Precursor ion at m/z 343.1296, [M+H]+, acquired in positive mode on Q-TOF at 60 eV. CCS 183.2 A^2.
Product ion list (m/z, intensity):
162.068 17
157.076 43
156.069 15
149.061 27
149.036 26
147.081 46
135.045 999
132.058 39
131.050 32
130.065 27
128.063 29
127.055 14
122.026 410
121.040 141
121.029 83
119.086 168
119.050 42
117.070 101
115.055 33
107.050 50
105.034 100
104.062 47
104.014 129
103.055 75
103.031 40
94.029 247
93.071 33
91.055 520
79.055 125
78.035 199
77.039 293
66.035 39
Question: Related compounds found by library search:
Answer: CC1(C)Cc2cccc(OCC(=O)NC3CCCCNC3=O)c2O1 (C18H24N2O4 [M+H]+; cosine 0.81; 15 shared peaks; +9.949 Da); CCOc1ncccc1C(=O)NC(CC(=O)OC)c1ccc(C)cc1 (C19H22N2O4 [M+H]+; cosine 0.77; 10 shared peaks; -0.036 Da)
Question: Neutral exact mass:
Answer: 342.1216
Question: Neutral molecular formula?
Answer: C18H18N2O5
Question: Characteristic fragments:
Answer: 77.039 = phenyl
Question: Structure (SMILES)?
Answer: CC(C)(CNC(=O)c1cccc(C(=O)O)n1)c1ccc2c(c1)OCO2
